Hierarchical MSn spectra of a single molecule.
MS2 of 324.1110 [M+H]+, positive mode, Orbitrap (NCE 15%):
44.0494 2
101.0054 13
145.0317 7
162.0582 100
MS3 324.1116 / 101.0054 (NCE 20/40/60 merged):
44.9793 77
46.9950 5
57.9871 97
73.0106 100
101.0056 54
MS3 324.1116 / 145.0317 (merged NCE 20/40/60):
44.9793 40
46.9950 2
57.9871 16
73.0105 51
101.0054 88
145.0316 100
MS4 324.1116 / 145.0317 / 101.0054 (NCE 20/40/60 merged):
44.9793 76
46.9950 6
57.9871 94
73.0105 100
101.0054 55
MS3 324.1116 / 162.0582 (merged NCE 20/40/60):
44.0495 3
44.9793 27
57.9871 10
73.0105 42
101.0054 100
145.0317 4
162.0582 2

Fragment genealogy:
C12H22NO7S+, minus C8H17NO6 gives C4H5OS+
C12H22NO7S+, minus C6H13NO5 gives C6H9O2S+, minus C2H4O gives C4H5OS+
C12H22NO7S+, minus C6H10O5 gives C6H12NO2S+
Which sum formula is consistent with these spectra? C12H21NO7S
Suggested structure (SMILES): CSC=CC(=O)NCCOC1OC(CO)C(O)C(O)C1O
Which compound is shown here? Entadamide-a-beta-d-glucopyranoside
Family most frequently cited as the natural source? Fabaceae
